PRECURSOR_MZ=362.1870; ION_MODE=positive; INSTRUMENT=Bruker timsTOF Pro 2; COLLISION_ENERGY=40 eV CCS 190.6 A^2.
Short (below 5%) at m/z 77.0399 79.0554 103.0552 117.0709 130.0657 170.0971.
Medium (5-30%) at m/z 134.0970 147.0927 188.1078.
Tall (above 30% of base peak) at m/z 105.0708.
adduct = [M+H]+
neutral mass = 361.1790
formula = C22H23N3O2
precursor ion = C22H24N3O2+
smiles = C(CN1CC(c2nc(-c3ccc(CC)cc3)no2)CC1=O)c1ccccc1
